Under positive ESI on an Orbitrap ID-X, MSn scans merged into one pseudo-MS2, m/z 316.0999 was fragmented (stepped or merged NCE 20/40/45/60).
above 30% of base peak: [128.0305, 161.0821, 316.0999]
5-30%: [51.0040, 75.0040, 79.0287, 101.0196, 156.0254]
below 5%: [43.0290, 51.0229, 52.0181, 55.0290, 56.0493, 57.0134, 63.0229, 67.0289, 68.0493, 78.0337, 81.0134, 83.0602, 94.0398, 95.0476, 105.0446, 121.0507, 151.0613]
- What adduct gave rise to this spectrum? [M+H]+
- Monoisotopic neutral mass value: 315.0932
- Formulas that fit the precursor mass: C9H21N3O5S2 (+1.1 ppm), C15H11F2N5O (-1.7 ppm), C10H20ClFN3O3P (+3.6 ppm), C14H18FNO4S (-4.6 ppm); 24 CHNOPSFCl formulas within 5 ppm
- Write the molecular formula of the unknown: C15H11F2N5O
- Which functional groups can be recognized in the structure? amide; benzene ring; aryl fluoride
- Proposed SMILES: O=C(Nc1ccc(F)c(F)c1)c1ccc2nnc(C3CC3)n2n1
- Compound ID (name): 3-cyclopropyl-N-(3,4-difluorophenyl)-[1,2,4]triazolo[4,3-b]pyridazine-6-carboxamide
